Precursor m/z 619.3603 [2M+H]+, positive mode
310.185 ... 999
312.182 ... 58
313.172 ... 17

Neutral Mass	309.1763
Formula	C17H27NO2S
Precursor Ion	C34H55N2O4S2+
Fragments	310.185 C17H28NO2S+
Instrument	Bruker timsTOF Pro 2
Collision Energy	20 eV
Ccs	242.2
